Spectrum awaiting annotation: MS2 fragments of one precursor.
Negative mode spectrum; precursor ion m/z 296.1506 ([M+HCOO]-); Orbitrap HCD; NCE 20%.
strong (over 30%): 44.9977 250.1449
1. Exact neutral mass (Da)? 251.1521
2. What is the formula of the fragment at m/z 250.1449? C14H20NO3-
3. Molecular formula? C14H21NO3
4. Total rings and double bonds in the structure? 5
5. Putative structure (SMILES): CC(C)CC(CO)NC(=O)c1cccc(OC)c1
